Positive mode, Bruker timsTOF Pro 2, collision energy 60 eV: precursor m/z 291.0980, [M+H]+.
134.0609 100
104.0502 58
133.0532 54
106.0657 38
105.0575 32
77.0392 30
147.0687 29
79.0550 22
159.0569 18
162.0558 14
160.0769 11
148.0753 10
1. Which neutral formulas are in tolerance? C14H14N2O5 (+1.6 ppm), C8H16F2N2O7 (-6.3 ppm), C9H20FO7P (-8.1 ppm), C9H20F2N2O2S2 (-9.3 ppm); 43 CHNOPSFCl formulas within 10 ppm
2. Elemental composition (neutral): C14H14N2O5
3. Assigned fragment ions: 134.0609 C8H8NO+; 133.0532 C8H7NO+; 106.0657 C7H8N+; 105.0575 C7H7N+; 104.0502 C7H6N+
4. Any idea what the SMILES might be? Cc1ccc2oc(C(=O)N3CCOC(C(=O)O)C3)cc2n1
